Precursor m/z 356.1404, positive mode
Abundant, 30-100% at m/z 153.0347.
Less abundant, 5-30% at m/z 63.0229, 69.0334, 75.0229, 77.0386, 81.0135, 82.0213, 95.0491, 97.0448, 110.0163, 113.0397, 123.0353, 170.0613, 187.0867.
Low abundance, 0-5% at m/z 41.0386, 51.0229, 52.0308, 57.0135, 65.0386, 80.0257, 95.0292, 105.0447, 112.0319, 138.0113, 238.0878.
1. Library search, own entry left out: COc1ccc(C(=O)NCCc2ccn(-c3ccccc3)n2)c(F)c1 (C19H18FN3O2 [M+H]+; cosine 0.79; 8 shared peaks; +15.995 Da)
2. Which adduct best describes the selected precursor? [M+H]+
3. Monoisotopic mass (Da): 355.1332
4. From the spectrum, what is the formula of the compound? C19H18FN3O3
5. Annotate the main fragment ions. 170.0613 C8H9FNO2+; 153.0347 C8H6FO2+; 110.0163 C6H3FO+
6. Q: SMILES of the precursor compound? COc1ccc(C(=O)NCC(C)c2nc(-c3ccccc3)no2)c(F)c1
7. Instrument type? Orbitrap ID-X, MSn scans merged into one pseudo-MS2
8. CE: merged NCE 20/30/40/60
